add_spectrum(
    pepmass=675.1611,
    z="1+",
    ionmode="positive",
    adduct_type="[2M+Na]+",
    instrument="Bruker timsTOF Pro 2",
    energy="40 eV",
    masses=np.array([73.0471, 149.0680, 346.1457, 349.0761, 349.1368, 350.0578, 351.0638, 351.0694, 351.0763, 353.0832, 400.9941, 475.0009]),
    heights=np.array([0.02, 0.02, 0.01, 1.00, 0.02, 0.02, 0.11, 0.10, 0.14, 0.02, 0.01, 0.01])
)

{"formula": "C15H19ClN2O2S", "name": "1-{2-[(3-chlorophenyl)sulfanyl]propanoyl}piperidine-3-carboxamide", "smiles": "CC(Sc1cccc(Cl)c1)C(=O)N1CCCC(C(N)=O)C1"}
